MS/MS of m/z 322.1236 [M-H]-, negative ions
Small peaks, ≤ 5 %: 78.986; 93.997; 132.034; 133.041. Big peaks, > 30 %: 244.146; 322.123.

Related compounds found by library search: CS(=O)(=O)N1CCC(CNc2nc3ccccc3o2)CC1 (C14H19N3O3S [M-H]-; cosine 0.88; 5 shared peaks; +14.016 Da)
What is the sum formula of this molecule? C15H21N3O3S
Major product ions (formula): 244.146 C14H18N3O-; 133.041 C7H5N2O-; 132.034 C7H4N2O-; 93.997 CH4NO2S-; 78.986 CH3O2S-
Structure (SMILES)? C1(CCNS(C)(=O)=O)CCCCN1c1nc2ccccc2o1
Common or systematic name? N-{2-[1-(1,3-benzoxazol-2-yl)piperidin-2-yl]ethyl}methanesulfonamide
Which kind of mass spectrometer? Bruker timsTOF Pro 2
CE: 20 eV
CCS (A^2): 183.4
